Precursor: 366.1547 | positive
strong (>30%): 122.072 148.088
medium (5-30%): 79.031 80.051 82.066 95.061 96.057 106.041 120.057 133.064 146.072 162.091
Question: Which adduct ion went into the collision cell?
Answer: [M+H]+
Question: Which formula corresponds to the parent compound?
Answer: C17H18F3N5O
Question: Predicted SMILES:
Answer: c1ccc(NC(=O)CN2CCN(c3ncccn3)CC2)cc1C(F)(F)F
Question: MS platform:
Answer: Bruker timsTOF Pro 2
Question: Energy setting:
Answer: 60 eV
Question: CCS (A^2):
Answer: 189.3
